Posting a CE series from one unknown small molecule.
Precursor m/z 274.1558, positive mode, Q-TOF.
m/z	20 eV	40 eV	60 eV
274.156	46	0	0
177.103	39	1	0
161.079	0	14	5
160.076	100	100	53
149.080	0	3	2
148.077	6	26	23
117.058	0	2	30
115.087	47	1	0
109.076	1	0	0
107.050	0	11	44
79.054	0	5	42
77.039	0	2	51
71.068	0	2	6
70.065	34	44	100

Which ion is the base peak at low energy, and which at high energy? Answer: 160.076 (C10H10NO+) and 70.065 (C4H8N+), respectively.
Precursor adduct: [M+H]+. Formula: C15H19N3O2. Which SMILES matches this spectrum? Cc1cccc2oc(CCNC(=O)C3CCCN3)nc12.
